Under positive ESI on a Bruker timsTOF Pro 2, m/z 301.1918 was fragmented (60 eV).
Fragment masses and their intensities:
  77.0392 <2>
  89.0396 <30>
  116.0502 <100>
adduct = [M+H]+
neutral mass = 300.1838
candidate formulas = C13H27F3N2S (-0.6 ppm), C10H26ClFN6O (+1.5 ppm), C18H24N2O2 (+2.5 ppm), C8H25FN8OS (-3.6 ppm); 17 CHNOPSFCl formulas within 10 ppm
formula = C18H24N2O2
precursor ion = C18H25N2O2+
fragments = 116.0502 C8H6N+, 89.0396 C7H5+
diagnostic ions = 77.0392 = phenyl
rdbe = 8
smiles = COC1CCCC1C1COCCN1Cc1cccc(C#N)c1
name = 3-{[3-(2-methoxycyclopentyl)morpholin-4-yl]methyl}benzonitrile
